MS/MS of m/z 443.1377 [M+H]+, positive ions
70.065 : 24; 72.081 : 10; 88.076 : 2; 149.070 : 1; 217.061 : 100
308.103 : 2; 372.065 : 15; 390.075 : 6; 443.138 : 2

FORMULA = C21H22N4O5S
GROUPS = amide, sulfonamide, benzene ring
SMILES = Cc1nc(COc2ccc(C(=O)Nc3ccc(S(=O)(=O)N(C)C4CC4)cc3)cc2)no1
INSTRUMENT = Orbitrap ID-X
COLLISION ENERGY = 20% (normalized)
